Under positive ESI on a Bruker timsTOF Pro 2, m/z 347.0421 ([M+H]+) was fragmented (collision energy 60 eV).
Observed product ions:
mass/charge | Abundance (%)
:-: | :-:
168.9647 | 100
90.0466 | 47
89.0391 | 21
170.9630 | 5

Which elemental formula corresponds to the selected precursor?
C13H20BrN2O2S+
Interpreted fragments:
168.9647 C7H6Br+; 90.0466 C7H6+; 89.0391 C7H5+
What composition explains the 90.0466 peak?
C7H6+
What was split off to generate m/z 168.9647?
C6H14N2O2S
Candidate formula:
C13H19BrN2O2S
Contained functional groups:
primary amine, sulfonamide, benzene ring, piperidine, aryl bromide
Structure, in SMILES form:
C(c1ccc(Br)cc1)S(=O)(=O)N1CCC(N)CC1C
